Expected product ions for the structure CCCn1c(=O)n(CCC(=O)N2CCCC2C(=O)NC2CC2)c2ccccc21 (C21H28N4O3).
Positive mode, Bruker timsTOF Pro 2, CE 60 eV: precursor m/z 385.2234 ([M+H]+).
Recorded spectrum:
70.066 (2)[C4H8N+] 119.061 (32)[C7H7N2+]
135.056 (6)[C7H7N2O+] 147.056 (58)[C8H7N2O+]
177.103 (10)[C10H13N2O+] 189.103 (100)[C11H13N2O+]
CCS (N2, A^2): 191.3
